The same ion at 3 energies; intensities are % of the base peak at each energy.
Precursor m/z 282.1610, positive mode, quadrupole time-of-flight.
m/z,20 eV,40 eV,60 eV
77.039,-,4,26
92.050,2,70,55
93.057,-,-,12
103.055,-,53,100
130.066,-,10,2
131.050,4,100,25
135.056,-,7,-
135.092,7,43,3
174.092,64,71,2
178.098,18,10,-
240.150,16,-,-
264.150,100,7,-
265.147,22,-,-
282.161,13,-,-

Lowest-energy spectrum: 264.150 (C17H18N3+) on top. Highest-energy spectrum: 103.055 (C8H7+) on top.
{"adduct": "[M+H]+", "fragments": "264.150 C17H18N3+, 240.150 C15H18N3+, 178.098 C9H12N3O+, 174.092 C11H12NO+, 135.092 C8H11N2+, 131.050 C9H7O+, 103.055 C8H7+, 92.050 C6H6N+", "formula": "C17H19N3O", "smiles": "c1cccnc1CN1CCNC(=O)CC1c1ccccc1"}
